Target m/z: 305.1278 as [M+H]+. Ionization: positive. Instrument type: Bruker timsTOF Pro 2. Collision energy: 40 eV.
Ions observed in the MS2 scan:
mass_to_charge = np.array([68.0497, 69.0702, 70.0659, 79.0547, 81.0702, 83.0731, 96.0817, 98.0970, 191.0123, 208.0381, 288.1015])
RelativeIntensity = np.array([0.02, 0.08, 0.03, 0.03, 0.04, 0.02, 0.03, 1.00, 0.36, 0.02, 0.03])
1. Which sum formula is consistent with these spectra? C14H16F4N2O
2. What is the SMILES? CC1CNCCC1NC(=O)c1cc(C(F)(F)F)ccc1F
